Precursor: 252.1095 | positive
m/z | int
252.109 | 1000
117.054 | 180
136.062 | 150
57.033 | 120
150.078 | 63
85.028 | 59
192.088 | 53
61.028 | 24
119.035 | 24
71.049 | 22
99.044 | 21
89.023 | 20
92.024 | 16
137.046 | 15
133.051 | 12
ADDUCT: [M+H]+
CANDIDATE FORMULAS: C10H13N5O3 (+1.5 ppm), C8H15F2N5S (+2.4 ppm), C7H14FN5O4 (-3.0 ppm), C10H21NO2S2 (+3.4 ppm)
FORMULA: C10H13N5O3
CLASS: Imidazopyrimidines / Purines and purine derivatives
SMILES: COC(=O)C(O)CCn1cnc2c(N)ncnc21
INSTRUMENT: Orbitrap ID-X, MSn scans merged into one pseudo-MS2
COLLISION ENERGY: merged NCE 15/20/40/60
